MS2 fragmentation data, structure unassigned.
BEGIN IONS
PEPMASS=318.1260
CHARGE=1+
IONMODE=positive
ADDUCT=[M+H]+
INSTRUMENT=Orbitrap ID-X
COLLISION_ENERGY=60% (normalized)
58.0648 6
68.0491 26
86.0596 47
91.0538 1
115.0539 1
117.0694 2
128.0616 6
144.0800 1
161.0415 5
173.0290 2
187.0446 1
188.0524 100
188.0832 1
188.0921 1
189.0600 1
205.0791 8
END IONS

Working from [M+H]+: M = 318.1260 - 1.0073 = 317.1187 Da.
How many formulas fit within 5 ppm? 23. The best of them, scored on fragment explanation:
C9H22ClFN5O2P +1.1 ppm, 89%
C9H16FN9OS +1.5 ppm, 100%
C16H19N3O2S -3.4 ppm, 99%
C10H18F3N3O5 -3.6 ppm, 95%
C9H24N3O5PS +4.1 ppm, 96%
Parsimony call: C16H19N3O2S (-3.4 ppm, RDBE 9) beats C9H16FN9OS, which covers the fragments equally but needs more heteroatom kinds.
Interpreting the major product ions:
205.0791 C11H13N2S+, loss of C5H7NO2
188.0524 C11H10NS+, loss of C5H10N2O2
86.0596 C4H8NO+, loss of C12H12N2OS
68.0491 C4H6N+, loss of C12H14N2O2S
58.0648 C3H8N+, loss of C13H12N2O2S
The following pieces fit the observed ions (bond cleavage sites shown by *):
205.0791 *NCc1ccc(-c2scnc2C)cc1
188.0524 *Cc1ccc(-c2scnc2C)cc1
86.0596 *C1CC(O)CN1
68.0491 *C1CNC(*)C1
Result: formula C16H19N3O2S, SMILES Cc1ncsc1-c1ccc(CNC(=O)C2CC(O)CN2)cc1
